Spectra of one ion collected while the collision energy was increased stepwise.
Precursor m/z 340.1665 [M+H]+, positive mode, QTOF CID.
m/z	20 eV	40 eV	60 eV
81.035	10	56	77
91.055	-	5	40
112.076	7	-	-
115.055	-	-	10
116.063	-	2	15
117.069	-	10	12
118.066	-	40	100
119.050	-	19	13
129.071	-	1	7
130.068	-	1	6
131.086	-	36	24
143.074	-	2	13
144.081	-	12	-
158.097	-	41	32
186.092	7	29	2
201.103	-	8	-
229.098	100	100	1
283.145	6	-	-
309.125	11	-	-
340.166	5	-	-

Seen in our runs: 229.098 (C13H13N2O2+) tops the low-energy scan, 118.066 (C8H8N+) tops the high-energy scan.
FRAGMENTS: 309.125 C18H17N2O3+, 229.098 C13H13N2O2+, 186.092 C12H12NO+, 158.097 C11H12N+, 144.081 C10H10N+, 143.074 C10H9N+, 118.066 C8H8N+, 91.055 C7H7+
FORMULA: C19H21N3O3
SMILES: Cc1ccc(-c2nc(CCNC(=O)N(C)Cc3ccco3)co2)cc1
